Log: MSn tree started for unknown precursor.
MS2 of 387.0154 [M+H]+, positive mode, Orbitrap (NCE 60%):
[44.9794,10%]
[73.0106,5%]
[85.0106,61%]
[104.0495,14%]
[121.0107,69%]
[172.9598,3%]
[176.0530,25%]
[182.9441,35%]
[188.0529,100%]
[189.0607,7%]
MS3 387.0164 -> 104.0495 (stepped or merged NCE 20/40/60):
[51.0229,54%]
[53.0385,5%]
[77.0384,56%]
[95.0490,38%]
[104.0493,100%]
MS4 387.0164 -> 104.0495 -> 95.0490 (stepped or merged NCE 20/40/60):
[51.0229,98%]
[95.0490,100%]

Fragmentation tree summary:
C18H16BrN2OS+ -(C11H10BrNOS)-> C7H6N+
- What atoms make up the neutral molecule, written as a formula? C18H15BrN2OS
- Suggested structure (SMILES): Cc1nc(-c2ccccc2)sc1CNC(=O)c1cccc(Br)c1
